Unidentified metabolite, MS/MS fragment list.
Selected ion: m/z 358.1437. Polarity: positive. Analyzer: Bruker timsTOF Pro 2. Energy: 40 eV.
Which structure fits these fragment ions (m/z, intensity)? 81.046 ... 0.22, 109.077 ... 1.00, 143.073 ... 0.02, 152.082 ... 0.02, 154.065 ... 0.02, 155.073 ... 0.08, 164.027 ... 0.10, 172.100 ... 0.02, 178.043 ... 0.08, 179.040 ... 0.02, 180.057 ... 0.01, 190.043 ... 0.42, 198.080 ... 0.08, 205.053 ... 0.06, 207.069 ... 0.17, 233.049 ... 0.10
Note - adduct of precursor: [M+H]+
Elemental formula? C18H20ClN5O
Which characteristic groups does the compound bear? urea, benzene ring, indole, pyrazole, aryl chloride
Propose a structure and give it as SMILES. CCn1ccc(CNC(=O)N2CCn3c(cc4c(Cl)cccc43)C2)n1
